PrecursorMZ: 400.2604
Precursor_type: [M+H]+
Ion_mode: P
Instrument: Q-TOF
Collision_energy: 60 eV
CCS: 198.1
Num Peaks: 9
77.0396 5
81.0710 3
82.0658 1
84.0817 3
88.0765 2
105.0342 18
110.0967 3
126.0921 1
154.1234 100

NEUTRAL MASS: 399.2522
PRECURSOR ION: C23H34N3O3+
FRAGMENTS: 154.1234 C9H16NO+; 110.0967 C7H12N+; 105.0342 C7H5O+; 77.0396 C6H5+
DIAGNOSTIC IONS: 105.0342 = benzoyl, 84.0817 = tetrahydropyridinium (piperidine type), 77.0396 = phenyl
FORMULA: C23H33N3O3
RDBE: 9
GROUPS: amide, tertiary amine, benzene ring, piperidine, morpholine
SMILES: O=C(NC1CCN(C(=O)CC2(N3CCOCC3)CCCC2)CC1)c1ccccc1
NAME: N-(1-{2-[1-(morpholin-4-yl)cyclopentyl]acetyl}piperidin-4-yl)benzamide
